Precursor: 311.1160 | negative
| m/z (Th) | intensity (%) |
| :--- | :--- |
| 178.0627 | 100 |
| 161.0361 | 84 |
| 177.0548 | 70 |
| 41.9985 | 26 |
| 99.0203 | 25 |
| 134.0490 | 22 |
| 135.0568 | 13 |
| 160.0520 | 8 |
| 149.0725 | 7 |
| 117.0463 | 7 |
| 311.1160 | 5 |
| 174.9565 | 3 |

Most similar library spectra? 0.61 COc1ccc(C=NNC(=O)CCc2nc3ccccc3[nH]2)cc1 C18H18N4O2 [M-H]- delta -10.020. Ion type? [M-H]-. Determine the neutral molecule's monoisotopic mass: 312.1222. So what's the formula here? C16H16N4O3. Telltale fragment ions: 41.9985 = cyanate. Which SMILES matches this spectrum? COc1ccc(C=NNC(=O)CNC(=O)c2ccncc2)cc1. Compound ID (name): N-{2-[2-(4-methoxybenzylidene)hydrazino]-2-oxoethyl}isonicotinamide. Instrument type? Orbitrap ID-X. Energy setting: 30% (normalized).
